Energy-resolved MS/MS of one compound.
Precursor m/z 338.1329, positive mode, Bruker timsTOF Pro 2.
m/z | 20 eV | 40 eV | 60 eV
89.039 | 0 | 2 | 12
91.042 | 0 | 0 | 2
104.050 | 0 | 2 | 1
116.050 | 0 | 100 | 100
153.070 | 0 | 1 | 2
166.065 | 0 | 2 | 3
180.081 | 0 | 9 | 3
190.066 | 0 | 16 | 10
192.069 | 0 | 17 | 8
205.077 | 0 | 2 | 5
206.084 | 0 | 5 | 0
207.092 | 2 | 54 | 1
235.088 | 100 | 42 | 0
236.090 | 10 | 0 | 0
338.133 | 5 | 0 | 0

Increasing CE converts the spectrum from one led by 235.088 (C15H11N2O+) to one led by 116.050 (C8H6N+).
ADDUCT: [M+H]+
FRAGMENTS: 235.088 C15H11N2O+; 207.092 C14H11N2+; 192.069 C13H8N2+; 190.066 C14H8N+; 116.050 C8H6N+; 89.039 C7H5+
FORMULA: C19H19N3OS
SMILES: N#Cc1ccc(CNc2cccc(C(=O)N3CCSCC3)c2)cc1
